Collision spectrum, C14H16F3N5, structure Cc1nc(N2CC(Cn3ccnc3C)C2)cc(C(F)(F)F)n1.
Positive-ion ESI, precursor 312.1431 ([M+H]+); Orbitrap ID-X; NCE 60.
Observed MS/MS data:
82.0648:34 83.0600:22 88.0754:21 95.0601:24 122.0598:29 123.0913:100 161.0319:76
